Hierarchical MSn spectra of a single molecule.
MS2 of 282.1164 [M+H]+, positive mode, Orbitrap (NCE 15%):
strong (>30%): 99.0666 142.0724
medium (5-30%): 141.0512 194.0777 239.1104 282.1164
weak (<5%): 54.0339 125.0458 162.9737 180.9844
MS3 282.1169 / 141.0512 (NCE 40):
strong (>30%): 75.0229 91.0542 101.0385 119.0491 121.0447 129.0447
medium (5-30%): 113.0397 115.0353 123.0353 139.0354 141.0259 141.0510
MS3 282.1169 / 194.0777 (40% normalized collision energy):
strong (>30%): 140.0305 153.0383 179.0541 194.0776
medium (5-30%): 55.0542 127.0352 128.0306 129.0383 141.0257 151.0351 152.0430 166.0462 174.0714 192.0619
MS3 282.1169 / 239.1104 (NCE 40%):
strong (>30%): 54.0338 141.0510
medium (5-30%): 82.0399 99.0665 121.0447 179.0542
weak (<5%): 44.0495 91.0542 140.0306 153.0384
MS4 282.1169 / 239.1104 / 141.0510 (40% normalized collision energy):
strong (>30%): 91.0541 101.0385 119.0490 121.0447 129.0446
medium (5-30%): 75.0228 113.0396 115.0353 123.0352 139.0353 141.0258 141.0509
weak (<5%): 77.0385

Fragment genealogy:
C12H14F2N5O+, minus C4H7N5O gives C8H7F2+
C12H14F2N5O+, minus CHNO gives C11H13F2N4+, minus C3H6N4 gives C8H7F2+
Proposed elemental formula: C12H13F2N5O
Compound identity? ({1-[1-(3,4-difluorophenyl)ethyl]-1H-1,2,3-triazol-4-yl}methyl)urea
Please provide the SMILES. CC(c1ccc(F)c(F)c1)n1cc(CNC(N)=O)nn1
